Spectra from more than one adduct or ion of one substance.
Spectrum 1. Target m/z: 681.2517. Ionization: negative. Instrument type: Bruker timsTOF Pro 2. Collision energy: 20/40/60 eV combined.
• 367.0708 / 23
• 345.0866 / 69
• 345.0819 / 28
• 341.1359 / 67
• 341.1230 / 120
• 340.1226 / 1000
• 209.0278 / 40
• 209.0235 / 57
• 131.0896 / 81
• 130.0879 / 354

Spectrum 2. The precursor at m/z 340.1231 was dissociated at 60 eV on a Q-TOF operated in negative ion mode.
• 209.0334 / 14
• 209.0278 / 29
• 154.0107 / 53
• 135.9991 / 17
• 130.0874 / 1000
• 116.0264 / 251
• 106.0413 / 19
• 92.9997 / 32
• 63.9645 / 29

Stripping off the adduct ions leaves 341.1295 from 681.2517 as [2M-H]-, 341.1304 from 340.1231 as [M-H]-.
formula	C16H23NO5S
fragments	from the [2M-H]- precursor, 340.1226 C16H22NO5S-; 209.0278 C10H9O3S-; 130.0879 C6H12NO2-
smiles	CCS(=O)(=O)c1cccc(CC(=O)NC(CC(C)C)C(=O)O)c1
